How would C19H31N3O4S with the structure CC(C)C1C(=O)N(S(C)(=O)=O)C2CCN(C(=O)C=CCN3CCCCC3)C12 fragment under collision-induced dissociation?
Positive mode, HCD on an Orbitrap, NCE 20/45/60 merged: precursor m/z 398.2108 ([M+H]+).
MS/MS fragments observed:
Product m/z	84.0808	96.0444	124.1123	152.1073	192.1389	235.1450	313.1225	398.2113
Int.	17	100	18	50	19	16	32	34
assignment	C5H10N+	C5H6NO+	C8H14N+	C9H14NO+	C12H18NO+	C13H19N2O2+	C14H21N2O4S+	C19H32N3O4S+
